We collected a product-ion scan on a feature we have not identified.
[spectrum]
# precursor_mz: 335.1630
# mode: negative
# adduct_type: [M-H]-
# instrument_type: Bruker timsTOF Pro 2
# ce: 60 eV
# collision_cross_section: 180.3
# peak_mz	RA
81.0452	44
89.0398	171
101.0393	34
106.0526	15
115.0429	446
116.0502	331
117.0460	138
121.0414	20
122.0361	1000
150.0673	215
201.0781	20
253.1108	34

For [M-H]- the neutral molecule weighs 335.1630 + 1.0073 = 336.1703.
41 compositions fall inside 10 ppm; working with C18H20N6O (+1.2 ppm; RDBE 12).
My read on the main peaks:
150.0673 C7H8N3O-, loss of C11H11N3
122.0361 C5H4N3O-, loss of C13H15N3
117.0460 C7H5N2-, loss of C11H14N4O
116.0502 C8H6N-, loss of C10H13N5O
115.0429 C8H5N-, loss of C10H14N5O
All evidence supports C18H20N6O with the connectivity Cn1nccc1C1CCCCN1C(=O)c1nn[nH]c1-c1ccccc1.
Stereochemistry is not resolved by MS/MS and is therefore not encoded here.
